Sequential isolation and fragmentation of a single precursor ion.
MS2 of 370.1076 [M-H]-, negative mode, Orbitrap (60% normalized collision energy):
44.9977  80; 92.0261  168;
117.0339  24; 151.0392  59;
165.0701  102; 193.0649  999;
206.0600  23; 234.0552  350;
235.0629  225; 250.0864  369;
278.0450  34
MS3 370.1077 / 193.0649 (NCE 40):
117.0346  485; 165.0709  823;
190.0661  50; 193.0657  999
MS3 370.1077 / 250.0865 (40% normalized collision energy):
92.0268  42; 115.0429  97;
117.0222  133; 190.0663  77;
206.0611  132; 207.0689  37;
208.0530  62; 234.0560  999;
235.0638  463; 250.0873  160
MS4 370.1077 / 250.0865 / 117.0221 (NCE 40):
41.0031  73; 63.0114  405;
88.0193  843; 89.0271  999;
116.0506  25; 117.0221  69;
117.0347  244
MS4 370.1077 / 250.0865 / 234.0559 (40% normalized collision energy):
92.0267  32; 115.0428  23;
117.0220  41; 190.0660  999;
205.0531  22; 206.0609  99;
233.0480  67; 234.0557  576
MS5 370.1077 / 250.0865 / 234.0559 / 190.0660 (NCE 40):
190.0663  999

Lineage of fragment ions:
C23H16NO4-, minus C9H7NO3 gives C14H9O-
C23H16NO4-, minus C7H4O2 gives C16H12NO2-, minus C9H9O gives C7H3NO-
C23H16NO4-, minus C7H4O2 gives C16H12NO2-, minus CH4 gives C15H8NO2-, minus CO2 gives C14H8N-
1. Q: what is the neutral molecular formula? C23H17NO4
2. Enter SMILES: COc1cccc(C(=O)Nc2oc3ccccc3c(=O)c2-c2ccccc2)c1
